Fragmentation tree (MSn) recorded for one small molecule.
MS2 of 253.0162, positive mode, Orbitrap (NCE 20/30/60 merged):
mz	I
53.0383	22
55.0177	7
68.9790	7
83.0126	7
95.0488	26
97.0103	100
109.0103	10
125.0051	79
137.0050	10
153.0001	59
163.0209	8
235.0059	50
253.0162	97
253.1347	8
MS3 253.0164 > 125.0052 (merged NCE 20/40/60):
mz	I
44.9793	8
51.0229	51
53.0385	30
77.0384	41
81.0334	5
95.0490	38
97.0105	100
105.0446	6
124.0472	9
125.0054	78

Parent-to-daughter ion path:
C11H9O5S+ -(C5H4O4)-> C6H5OS+
ADDUCT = [M+H]+
FORMULA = C11H8O5S
SMILES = O=C(O)c1ccoc1S(=O)(=O)c1ccccc1
NAME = 2-(benzenesulfonyl)furan-3-carboxylic acid
